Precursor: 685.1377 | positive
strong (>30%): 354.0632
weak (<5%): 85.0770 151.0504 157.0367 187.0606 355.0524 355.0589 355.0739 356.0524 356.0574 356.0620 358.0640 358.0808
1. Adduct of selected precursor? [2M+Na]+
2. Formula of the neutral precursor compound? C14H13N5O3S
3. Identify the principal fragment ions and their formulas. 354.0632 C14H13N5NaO3S+
4. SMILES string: O=S(=O)(Nc1nc2ncccn2n1)c1ccc(OC2CC2)cc1
5. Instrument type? Bruker timsTOF Pro 2
6. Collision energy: 60 eV
7. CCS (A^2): 260.4
